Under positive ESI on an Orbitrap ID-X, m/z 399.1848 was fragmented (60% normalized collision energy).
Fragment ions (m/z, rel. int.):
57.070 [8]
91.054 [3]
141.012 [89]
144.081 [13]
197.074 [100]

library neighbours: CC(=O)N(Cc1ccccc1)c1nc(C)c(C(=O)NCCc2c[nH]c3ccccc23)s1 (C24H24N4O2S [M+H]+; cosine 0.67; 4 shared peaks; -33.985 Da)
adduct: [M+H]+
candidate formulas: C21H26N4O2S (-0.3 ppm), C29H22N2 (-1.9 ppm), C16H21F3N8O (-3.8 ppm); 50 CHNOPSFCl formulas within 5 ppm
formula: C21H26N4O2S
fragments: 197.074 C9H13N2OS+; 144.081 C10H10N+; 141.012 C5H5N2OS+; 57.070 C4H9+
class: Organoheterocyclic compounds > Indoles and derivatives > Indoles
groups: amide, benzene ring, indole, thiazole
smiles: CC(=O)N(CC(C)C)c1nc(C)c(C(=O)NCCc2c[nH]c3ccccc23)s1
